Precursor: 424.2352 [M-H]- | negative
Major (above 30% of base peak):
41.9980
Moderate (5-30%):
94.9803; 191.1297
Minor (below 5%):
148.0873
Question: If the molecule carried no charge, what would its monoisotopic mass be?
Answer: 425.2427
Question: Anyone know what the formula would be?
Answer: C23H31N5O3
Question: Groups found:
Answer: amide, methoxy, benzene ring, piperazine
Question: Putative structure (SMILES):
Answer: COc1ccccc1CC(C)CC(=O)N1CCN(c2nnc(C)c(C)c2C(N)=O)CC1
Question: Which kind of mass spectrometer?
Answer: Orbitrap ID-X
Question: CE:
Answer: NCE 30%
